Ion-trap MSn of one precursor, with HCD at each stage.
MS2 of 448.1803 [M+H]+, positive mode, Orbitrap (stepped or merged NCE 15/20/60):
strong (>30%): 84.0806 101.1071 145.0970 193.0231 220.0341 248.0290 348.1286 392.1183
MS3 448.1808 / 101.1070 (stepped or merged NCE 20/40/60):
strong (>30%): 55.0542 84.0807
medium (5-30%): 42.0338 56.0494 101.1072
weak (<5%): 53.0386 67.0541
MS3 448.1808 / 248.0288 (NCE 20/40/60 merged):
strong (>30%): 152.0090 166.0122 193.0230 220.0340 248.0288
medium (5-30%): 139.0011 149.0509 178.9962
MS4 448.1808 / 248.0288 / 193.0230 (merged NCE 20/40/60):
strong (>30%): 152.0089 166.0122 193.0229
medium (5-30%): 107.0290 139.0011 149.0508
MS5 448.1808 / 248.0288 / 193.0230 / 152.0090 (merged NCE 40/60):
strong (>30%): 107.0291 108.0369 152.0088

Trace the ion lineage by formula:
C21H27FN5O3S+, minus C16H14FN3O3S gives C5H13N2+
C21H27FN5O3S+, minus C10H20N2O2 gives C11H7FN3OS+, minus C2HNO gives C9H6FN2S+, minus CHN2 gives C8H5FS+
{"formula": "C21H26FN5O3S", "smiles": "CC(C)(C)OC(=O)NC1CCN(C(c2cccc(F)c2)c2sc3ncnn3c2O)CC1"}
